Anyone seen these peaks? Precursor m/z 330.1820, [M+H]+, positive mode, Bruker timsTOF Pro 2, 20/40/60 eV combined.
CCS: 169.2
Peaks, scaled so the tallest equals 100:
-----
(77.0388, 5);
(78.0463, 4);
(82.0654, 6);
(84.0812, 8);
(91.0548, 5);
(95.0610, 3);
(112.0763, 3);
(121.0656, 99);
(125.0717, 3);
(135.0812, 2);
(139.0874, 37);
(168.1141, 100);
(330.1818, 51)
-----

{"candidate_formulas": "C18H23N3O3 (+2.4 ppm), C15H30ClF2NS (-2.5 ppm), C18H23F4N (-5.9 ppm), C15H27N3O3S (-7.9 ppm), C16H22F3N3O (+9.8 ppm); 36 CHNOPSFCl formulas within 10 ppm", "formula": "C18H23N3O3", "fragments": "168.1141 C8H14N3O+, 139.0874 C7H11N2O+, 121.0656 C8H9O+", "groups": "amide; methoxy; benzene ring; piperidine", "name": "3-(4-methoxyphenyl)-1-[3-(3-methyl-1,2,4-oxadiazol-5-yl)piperidin-1-yl]propan-1-one", "smiles": "COc1ccc(CCC(=O)N2CCCC(c3nc(C)no3)C2)cc1"}
